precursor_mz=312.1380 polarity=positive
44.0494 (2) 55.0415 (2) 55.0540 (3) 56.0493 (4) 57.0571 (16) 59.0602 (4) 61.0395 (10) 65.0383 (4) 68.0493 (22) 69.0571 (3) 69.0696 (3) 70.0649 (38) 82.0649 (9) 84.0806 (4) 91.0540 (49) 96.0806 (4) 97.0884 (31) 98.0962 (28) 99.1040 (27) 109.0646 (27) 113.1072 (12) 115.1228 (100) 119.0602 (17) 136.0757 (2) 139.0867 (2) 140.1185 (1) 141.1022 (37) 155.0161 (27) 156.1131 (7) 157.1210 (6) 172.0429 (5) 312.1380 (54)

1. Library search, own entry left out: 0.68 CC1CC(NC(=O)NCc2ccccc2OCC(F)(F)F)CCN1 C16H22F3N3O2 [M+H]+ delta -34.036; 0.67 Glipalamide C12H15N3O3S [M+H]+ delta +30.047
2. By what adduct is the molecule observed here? [M+H]+
3. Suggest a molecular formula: C14H21N3O3S
4. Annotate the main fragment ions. 141.1022 C7H13N2O+, 115.1228 C6H15N2+, 97.0884 C6H11N+, 91.0540 C7H7+, 70.0649 C4H8N+
5. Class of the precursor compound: Benzenesulfonamides
6. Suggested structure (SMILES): Cc1ccc(S(=O)(=O)NC(=O)NN2CCCCCC2)cc1
7. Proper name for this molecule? tolazamide
8. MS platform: Orbitrap ID-X
9. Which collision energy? NCE 20/30/60 merged
